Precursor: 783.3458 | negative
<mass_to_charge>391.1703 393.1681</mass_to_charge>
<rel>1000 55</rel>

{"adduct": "[2M-H]-", "formula": "C20H28N2O4S", "precursor_ion": "C40H55N4O8S2-", "instrument": "Bruker timsTOF Pro 2", "collision_energy": "40 eV", "ccs": "272.7"}
